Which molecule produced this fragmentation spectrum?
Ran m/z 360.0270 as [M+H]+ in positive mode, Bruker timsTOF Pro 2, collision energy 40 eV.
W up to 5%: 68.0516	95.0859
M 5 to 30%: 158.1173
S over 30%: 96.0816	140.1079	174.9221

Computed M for [M+H]+: 360.0270 - 1.0073 = 359.0197
Elemental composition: C14H18BrNO3S, +1.8 ppm, RDBE 6.
Formulas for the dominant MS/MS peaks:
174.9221 C5H4BrS+, loss of C9H15NO3
158.1173 C8H16NO2+, loss of C6H3BrOS
140.1079 C8H14NO+, loss of C6H5BrO2S
96.0816 C6H10N+, loss of C8H9BrO3S
Result: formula C14H18BrNO3S, SMILES O=C(O)CCC1CCCN(C(=O)Cc2ccc(Br)s2)C1
